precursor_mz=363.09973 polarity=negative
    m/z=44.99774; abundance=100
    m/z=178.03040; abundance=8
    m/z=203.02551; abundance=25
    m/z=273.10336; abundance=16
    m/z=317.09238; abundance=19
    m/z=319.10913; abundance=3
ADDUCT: [M+HCOO]-
FORMULA: C16H15FN2O4
FRAGMENTS: 319.10913 C16H16FN2O4-; 273.10336 C15H14FN2O2-; 44.99774 CHO2-
CLASS: Organoheterocyclic compounds > Quinolines and derivatives > Quinoline carboxylic acids
NAME: Pazufloxacin
SMILES: C1CC1(N)c1c(F)cc2c(=O)c(C(=O)O)cn3c2c1OCC3C
INSTRUMENT: Orbitrap ID-X
COLLISION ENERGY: merged NCE 15/20/60
